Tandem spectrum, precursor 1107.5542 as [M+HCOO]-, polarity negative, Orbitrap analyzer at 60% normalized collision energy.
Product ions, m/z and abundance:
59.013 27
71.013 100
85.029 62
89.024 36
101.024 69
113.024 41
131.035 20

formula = C52H86O22
smiles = CC1(C)CCC23COC4(CCC5C6(C)CCC(OC7OCC(OC8OC(CO)C(O)C(O)C8OC8OCC(O)C(O)C8O)C(O)C7OC7OC(CO)C(O)C(O)C7O)C(C)(CO)C6CCC5(C)C4(C)CC2O)C3C1
name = desglucoanagalloside B
